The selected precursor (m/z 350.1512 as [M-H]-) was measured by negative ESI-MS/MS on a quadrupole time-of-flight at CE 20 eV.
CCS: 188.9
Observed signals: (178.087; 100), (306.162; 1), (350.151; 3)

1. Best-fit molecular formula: C20H21N3O3
2. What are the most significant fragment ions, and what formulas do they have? 178.087 C10H12NO2-
3. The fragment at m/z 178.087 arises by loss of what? C10H8N2O
4. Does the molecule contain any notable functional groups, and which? carboxylic acid; amide; benzene ring; pyrazole
5. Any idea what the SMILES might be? CC(C(=O)O)N(Cc1ccccc1)C(=O)Cc1nn(C)c2ccccc12
